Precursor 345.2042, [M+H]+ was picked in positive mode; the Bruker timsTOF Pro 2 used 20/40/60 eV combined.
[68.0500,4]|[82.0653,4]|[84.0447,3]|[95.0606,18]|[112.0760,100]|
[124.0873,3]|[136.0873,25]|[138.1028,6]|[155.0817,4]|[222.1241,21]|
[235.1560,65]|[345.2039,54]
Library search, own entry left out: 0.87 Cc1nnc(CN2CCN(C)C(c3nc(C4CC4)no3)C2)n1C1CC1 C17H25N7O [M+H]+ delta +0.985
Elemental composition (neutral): C17H24N6O2
Main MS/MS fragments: 235.1560 C12H19N4O+; 222.1241 C11H16N3O2+; 136.0873 C7H10N3+; 112.0760 C6H10NO+; 95.0606 C5H7N2+
Structural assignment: n1oc(C2C(C)OCCN2Cc2nnc(C3CC3)n2C)nc1C1CC1
